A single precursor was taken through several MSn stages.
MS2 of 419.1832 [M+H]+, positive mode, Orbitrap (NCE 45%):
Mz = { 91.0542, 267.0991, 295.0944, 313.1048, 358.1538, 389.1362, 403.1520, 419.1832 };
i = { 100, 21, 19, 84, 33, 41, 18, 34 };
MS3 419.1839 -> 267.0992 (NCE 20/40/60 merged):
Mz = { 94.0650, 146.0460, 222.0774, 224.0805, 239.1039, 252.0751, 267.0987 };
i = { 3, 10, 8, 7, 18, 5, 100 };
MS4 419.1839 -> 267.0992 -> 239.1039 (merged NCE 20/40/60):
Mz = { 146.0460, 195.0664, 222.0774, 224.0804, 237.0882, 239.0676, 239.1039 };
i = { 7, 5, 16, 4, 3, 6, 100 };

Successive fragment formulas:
C22H23N6O3+ -(C9H12O2)-> C13H11N6O+ -(CO)-> C12H11N6+
formula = C22H22N6O3
smiles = COc1c(OC)cc(Nc2nc(NCc3ccccc3)c3nccnc3n2)cc1OC
